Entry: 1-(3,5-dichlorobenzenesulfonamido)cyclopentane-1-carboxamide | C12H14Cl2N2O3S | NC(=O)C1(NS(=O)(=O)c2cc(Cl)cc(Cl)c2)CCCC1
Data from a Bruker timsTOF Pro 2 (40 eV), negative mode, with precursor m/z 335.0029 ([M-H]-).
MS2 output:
strong (>30%): 159.973 223.934 271.042
medium (5-30%): 144.962
weak (<5%): 208.923 226.020
Ion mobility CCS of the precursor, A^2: 168.9
